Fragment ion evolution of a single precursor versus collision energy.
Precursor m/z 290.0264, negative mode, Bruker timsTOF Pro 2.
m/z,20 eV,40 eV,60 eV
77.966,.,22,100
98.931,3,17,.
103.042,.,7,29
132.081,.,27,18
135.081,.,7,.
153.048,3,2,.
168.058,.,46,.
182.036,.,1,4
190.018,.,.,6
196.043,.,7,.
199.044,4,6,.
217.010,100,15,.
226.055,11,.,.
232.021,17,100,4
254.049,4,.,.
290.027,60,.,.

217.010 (C9H10ClO2S-) is most intense at low collision energy but is overtaken by 77.966 (NO2S-) at high collision energy.
Question: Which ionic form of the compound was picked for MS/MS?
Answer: [M-H]-
Question: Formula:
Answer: C11H14ClNO4S
Question: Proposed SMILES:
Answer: CCCc1ccc(Cl)c(S(=O)(=O)NCC(=O)O)c1
